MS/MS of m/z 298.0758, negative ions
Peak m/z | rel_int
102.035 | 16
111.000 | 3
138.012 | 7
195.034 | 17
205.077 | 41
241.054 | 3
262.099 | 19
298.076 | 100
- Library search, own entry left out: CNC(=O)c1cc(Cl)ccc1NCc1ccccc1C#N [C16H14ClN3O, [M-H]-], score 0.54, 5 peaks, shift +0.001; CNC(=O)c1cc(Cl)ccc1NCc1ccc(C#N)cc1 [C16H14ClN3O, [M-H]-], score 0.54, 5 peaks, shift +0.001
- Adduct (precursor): [M-H]-
- Which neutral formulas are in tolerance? C12H15FN3O3P (-1.4 ppm), C16H14ClN3O (+1.8 ppm), C7H15F5N3O2P (+2.9 ppm), C14H13N5OS (-3.4 ppm), C9H16F2N3O4P (-5.3 ppm); 39 CHNOPSFCl formulas within 10 ppm
- Give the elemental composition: C16H14ClN3O
- Assign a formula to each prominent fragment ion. 262.099 C16H12N3O-; 205.077 C14H9N2-; 195.034 C9H8ClN2O-; 138.012 C7H5ClN-; 102.035 C7H4N-
- What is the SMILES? CNC(=O)c1ccc(NCc2ccc(C#N)cc2)cc1Cl
- MS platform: Bruker timsTOF Pro 2
- CE: 20 eV
- Collision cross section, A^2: 173.1
